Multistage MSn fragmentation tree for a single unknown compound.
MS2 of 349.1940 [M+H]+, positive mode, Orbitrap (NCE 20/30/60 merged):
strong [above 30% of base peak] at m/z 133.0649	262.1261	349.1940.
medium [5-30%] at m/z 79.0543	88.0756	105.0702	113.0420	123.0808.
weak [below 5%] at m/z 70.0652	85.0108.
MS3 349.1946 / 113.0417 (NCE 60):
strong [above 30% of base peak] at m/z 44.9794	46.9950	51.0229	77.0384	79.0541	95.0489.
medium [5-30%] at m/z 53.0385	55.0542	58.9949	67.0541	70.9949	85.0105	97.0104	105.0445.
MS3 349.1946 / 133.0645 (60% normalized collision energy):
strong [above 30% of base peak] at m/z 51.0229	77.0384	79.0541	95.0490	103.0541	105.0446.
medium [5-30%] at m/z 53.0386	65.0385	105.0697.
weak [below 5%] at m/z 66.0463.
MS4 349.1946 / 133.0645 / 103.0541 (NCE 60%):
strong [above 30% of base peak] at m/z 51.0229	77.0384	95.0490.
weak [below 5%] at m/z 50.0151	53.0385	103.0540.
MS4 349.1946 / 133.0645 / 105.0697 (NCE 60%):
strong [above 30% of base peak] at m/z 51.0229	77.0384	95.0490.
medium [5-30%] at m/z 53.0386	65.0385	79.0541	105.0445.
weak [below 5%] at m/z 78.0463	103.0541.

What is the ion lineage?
C19H29N2O2S+, minus C13H20N2O2 gives C6H9S+
C19H29N2O2S+, minus C10H20N2OS gives C9H9O+, minus CH2O gives C8H7+
C19H29N2O2S+, minus C10H20N2OS gives C9H9O+, minus CO gives C8H9+
{"formula": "C19H28N2O2S", "name": "2,5-dimethyl-N-{[4-(morpholin-4-yl)thian-4-yl]methyl}benzamide", "smiles": "Cc1ccc(C)c(C(=O)NCC2(N3CCOCC3)CCSCC2)c1"}
